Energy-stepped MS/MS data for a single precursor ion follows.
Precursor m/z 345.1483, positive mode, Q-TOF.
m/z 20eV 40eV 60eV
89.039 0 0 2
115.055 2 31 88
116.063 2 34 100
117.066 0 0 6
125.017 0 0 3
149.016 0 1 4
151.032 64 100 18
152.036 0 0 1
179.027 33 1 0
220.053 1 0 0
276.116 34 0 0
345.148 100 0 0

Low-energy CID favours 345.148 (C18H22ClN4O+), whereas high-energy CID favours 116.063 (C9H8+).
adduct	[M+H]+
fragments	276.116 C16H19ClNO+, 179.027 C10H8ClO+, 151.032 C9H8Cl+, 116.063 C9H8+, 115.055 C9H7+
formula	C18H21ClN4O
name	1-[1-(4-chlorophenyl)cyclopropanecarbonyl]-3-[(1H-1,2,4-triazol-1-yl)methyl]piperidine
smiles	O=C(N1CCCC(Cn2cncn2)C1)C1(c2ccc(Cl)cc2)CC1
